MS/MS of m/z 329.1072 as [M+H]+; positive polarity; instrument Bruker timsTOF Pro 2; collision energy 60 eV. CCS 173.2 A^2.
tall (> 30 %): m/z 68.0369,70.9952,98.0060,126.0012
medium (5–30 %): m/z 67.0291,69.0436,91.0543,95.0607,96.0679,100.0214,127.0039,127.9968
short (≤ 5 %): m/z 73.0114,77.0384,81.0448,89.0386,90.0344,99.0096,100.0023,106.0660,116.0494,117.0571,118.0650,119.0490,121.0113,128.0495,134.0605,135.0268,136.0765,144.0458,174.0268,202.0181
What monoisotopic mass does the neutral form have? 328.0994
What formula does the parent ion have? C16H17N4O2S+
For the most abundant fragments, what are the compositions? 126.0012 C5H4NOS+, 100.0214 C4H6NS+, 98.0060 C4H4NS+, 95.0607 C5H7N2+, 68.0369 C3H4N2+
Formula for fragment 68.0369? C3H4N2+
Neutral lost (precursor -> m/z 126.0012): C11H13N3O
Provide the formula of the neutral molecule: C16H16N4O2S
Total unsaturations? 11
Does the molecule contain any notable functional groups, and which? amide, benzene ring, imidazole, thiazole
Structure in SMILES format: Cc1ncsc1C(=O)Nc1cccc(OCCn2ccnc2)c1
